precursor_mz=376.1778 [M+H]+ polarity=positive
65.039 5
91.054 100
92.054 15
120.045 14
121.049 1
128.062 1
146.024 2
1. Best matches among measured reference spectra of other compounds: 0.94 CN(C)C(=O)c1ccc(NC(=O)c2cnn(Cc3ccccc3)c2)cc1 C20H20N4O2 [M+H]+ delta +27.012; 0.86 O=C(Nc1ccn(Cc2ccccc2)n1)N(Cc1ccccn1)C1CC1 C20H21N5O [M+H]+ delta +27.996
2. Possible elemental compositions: C21H21N5O2 (+2.7 ppm), C14H31Cl2N3O4 (+3.6 ppm), C13H25N7O4S (+4.4 ppm), C16H27FN3O4P (-4.8 ppm), C12H24F3N5O5 (-6.5 ppm); 72 CHNOPSFCl formulas within 10 ppm
3. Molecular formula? C21H21N5O2
4. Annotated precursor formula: C21H22N5O2+
5. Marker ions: 91.054 = benzyl/tropylium
6. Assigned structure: O=C(Nc1ccc(C(=O)Nc2ccn(Cc3ccccc3)n2)cc1)NC1CC1
7. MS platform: Bruker timsTOF Pro 2
8. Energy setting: 60 eV
9. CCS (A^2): 203.1
